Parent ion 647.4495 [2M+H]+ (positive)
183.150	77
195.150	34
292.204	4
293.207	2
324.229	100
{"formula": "C17H29N3O3", "fragments": "324.229 C17H30N3O3+; 195.150 C11H19N2O+; 183.150 C10H19N2O+", "rdbe": "5", "smiles": "COC1(C(=O)N2CCCC(N3CCCCC3=O)C2)CCNCC1", "instrument": "Bruker timsTOF Pro 2", "collision_energy": "40 eV", "ccs": "260.4"}
